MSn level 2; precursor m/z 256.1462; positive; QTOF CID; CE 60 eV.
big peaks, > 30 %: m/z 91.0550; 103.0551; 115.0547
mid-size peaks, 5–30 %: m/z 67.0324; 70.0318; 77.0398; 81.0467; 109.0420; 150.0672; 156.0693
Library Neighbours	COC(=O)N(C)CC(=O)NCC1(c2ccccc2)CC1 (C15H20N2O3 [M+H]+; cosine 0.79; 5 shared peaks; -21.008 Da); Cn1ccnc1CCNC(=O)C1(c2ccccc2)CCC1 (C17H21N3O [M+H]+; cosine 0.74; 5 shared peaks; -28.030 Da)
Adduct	[M+H]+
Candidate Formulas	C13H22NO2P (+0.4 ppm), C7H19ClFN7 (+5.8 ppm), C15H17N3O (+6.9 ppm), C7H21N5O3S (+9.5 ppm); 10 CHNOPSFCl formulas within 10 ppm
Formula	C15H17N3O
Fragments	150.0672 C7H8N3O+; 115.0547 C9H7+; 103.0551 C8H7+; 91.0550 C7H7+; 77.0398 C6H5+
Groups	methoxy, benzene ring, pyrimidine
Smiles	c1ccccc1C1(CNc2nccc(OC)n2)CC1
